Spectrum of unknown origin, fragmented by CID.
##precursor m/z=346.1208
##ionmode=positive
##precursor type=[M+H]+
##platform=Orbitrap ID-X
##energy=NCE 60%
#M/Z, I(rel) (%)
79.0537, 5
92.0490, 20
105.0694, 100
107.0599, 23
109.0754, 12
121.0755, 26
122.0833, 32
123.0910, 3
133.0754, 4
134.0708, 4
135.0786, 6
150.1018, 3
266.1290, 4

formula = C17H19N3O3S
smiles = CC(C(=O)Nc1ccc2c(c1)N(C)S(=O)(=O)N2C)c1ccccc1
